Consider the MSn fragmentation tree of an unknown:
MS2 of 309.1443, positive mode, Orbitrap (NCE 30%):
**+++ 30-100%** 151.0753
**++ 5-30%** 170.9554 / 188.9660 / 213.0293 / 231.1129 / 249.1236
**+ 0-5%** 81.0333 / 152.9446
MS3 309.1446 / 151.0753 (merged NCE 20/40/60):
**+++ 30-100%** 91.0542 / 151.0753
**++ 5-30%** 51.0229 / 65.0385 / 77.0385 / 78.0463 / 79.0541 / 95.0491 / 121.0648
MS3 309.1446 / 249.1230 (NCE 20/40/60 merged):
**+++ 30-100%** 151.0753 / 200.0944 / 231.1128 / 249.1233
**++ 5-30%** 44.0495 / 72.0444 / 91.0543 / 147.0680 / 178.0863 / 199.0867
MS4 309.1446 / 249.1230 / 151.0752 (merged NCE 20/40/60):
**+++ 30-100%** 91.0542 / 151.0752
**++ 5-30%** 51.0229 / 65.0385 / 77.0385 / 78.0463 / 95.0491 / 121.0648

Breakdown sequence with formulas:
C15H21N2O5+, minus C6H10N2O3 gives C9H11O2+
C15H21N2O5+, minus C2H4O2 gives C13H17N2O3+, minus C4H6N2O gives C9H11O2+
Question: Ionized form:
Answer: [M+H]+
Question: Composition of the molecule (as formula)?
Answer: C15H20N2O5
Question: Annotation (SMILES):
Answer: COc1cc(CN2CCNC(=O)C2CC(=O)O)cc(OC)c1
